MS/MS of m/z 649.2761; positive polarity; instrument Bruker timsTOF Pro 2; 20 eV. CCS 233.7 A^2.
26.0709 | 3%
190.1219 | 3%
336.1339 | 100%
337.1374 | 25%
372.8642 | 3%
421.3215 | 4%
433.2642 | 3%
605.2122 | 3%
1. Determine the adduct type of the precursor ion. [2M+Na]+
2. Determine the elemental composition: C17H19N3O3
3. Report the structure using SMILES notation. COC1(c2nc(-c3cccc(N4CCCC4=O)c3)no2)CCC1
